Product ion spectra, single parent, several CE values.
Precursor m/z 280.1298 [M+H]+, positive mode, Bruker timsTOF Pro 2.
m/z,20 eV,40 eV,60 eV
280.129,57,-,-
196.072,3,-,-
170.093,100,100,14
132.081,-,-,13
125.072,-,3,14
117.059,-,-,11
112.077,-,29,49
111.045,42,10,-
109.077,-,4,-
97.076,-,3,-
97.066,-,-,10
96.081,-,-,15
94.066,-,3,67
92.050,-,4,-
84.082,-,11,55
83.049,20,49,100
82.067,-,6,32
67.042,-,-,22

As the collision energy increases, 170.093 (C7H12N3O2+) gives way to 83.049 (C5H7O+) as the dominant ion.
1. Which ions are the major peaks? 170.093 C7H12N3O2+, 132.081 C9H10N+, 125.072 C6H9N2O+, 117.059 C8H7N+, 112.077 C6H10NO+, 111.045 C6H7O2+, 97.066 C6H9O+, 96.081 C6H10N+
2. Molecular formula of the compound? C13H17N3O4
3. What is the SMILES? O=C(C1C2COCC21)N1CCC(c2n[nH]c(=O)o2)CC1
